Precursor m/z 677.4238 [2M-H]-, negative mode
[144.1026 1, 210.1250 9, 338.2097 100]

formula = C17H29N3O4
precursor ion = C34H57N6O8-
groups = carboxylic acid, amide
smiles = CC(C)(C)c1noc(CCCC(=O)NC(C)(C)C(C)(C)C(=O)O)n1
instrument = Bruker timsTOF Pro 2
collision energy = 20/40/60 eV combined
ccs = 273.8
